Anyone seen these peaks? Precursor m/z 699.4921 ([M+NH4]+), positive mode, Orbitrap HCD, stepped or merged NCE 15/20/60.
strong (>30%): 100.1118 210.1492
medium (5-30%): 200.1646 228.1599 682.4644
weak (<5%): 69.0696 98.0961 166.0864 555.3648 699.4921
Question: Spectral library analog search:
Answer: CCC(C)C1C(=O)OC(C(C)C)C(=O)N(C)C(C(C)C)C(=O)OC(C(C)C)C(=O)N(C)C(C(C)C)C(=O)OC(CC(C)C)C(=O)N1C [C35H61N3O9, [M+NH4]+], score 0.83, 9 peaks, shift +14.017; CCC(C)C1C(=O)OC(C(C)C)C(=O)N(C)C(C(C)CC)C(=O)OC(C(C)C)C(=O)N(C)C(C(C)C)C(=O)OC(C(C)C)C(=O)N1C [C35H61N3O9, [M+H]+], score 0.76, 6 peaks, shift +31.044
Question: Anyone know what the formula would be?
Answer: C36H63N3O9
Question: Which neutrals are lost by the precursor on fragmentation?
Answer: H3N (ammonia from the adduct) to 682.4644
Question: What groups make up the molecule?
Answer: lactone, lactam
Question: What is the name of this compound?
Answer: Enniatin A
Question: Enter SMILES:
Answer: C(C)(CC)C1C(=O)OC(C(C)C)C(=O)N(C)C(C(C)CC)C(=O)OC(C(C)C)C(=O)N(C)C(C(C)CC)C(=O)OC(C(C)C)C(=O)N1C
Question: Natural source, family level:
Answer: Nectriaceae
